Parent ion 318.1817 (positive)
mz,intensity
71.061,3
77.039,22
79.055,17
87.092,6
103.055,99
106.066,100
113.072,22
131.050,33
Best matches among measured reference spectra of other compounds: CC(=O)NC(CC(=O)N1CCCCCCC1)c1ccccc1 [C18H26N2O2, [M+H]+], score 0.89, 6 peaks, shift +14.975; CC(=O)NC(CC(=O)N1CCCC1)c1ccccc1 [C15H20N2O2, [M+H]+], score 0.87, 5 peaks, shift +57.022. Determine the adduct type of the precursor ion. [M+H]+. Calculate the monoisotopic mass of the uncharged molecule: 317.1739. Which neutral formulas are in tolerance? C17H23N3O3 (+1.5 ppm), C16H28ClNO3 (-4.2 ppm), C14H27N3O3S (-9.1 ppm); 23 CHNOPSFCl formulas within 10 ppm. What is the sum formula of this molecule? C17H23N3O3. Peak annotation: 131.050 C9H7O+; 113.072 C5H9N2O+; 106.066 C7H8N+; 103.055 C8H7+; 87.092 C4H11N2+; 79.055 C6H7+; 77.039 C6H5+. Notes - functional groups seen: amide; benzene ring; piperazine. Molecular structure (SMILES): CC(=O)NC(CC(=O)N1CCN(C(C)=O)CC1)c1ccccc1. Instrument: Bruker timsTOF Pro 2. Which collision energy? 60 eV. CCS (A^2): 177.7.
